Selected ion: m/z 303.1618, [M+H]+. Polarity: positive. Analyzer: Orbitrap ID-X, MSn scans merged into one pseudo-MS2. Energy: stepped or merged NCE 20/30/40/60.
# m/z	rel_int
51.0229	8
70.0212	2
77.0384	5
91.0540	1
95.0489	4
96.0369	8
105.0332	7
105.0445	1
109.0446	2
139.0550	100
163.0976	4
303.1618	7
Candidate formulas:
C16H19FN4O (+0.8 ppm), C12H24F2O6 (+1.4 ppm), C18H23ClN2 (-1.5 ppm), C15H26O4S (-2.2 ppm), C19H18N4 (+4.6 ppm); 10 CHNOPSFCl formulas within 5 ppm
Which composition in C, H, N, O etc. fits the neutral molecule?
C16H19FN4O
Functional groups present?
methoxy, tertiary amine, benzene ring, piperazine, pyrimidine, aryl fluoride
What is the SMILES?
COc1ccc(CN2CCN(c3ncccn3)CC2)cc1F
What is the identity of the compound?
2-{4-[(3-fluoro-4-methoxyphenyl)methyl]piperazin-1-yl}pyrimidine
